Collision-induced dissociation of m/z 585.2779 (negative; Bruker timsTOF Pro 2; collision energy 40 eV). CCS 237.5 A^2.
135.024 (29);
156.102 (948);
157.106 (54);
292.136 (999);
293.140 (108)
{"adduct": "[2M-H]-", "formula": "C16H20FNO3", "smiles": "O=C(O)CCC1CCN(C(=O)Cc2cccc(F)c2)CC1"}
